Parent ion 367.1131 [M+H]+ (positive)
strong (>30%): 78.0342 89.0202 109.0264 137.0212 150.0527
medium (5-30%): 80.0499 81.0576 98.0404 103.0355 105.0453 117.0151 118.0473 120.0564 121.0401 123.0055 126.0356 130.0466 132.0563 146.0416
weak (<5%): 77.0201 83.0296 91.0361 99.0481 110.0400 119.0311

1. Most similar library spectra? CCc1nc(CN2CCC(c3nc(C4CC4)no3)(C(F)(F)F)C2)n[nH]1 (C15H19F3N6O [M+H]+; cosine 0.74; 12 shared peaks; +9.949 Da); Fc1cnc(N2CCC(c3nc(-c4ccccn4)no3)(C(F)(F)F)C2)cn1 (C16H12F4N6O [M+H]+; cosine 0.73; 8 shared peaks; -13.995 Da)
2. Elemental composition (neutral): C15H13F3N6O2
3. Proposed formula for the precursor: C15H14F3N6O2+
4. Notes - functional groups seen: tertiary amine, pyridine, pyrrolidine, trifluoromethyl
5. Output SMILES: FC(F)(F)C1(c2nc(-c3ccccn3)no2)CCN(Cc2cnon2)C1
6. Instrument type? Bruker timsTOF Pro 2
7. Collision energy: 60 eV
8. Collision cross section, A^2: 175.0
